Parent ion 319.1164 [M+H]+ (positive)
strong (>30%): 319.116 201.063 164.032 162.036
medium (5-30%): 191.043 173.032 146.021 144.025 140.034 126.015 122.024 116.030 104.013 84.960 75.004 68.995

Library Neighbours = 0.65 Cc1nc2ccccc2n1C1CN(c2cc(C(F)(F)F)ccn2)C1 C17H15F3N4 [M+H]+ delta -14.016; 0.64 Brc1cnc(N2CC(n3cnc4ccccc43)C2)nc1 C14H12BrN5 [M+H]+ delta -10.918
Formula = C16H13F3N4
Fragments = 201.063 C9H8F3N2+, 173.032 C7H4F3N2+, 146.021 C6H3F3N+, 126.015 C6H2F2N+, 68.995 CF3+
Smiles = FC(F)(F)c1cccc(N2CC(n3cnc4ccccc43)C2)n1
Instrument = Orbitrap ID-X, MSn scans merged into one pseudo-MS2
Collision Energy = stepped or merged NCE 15/20/30/40/60
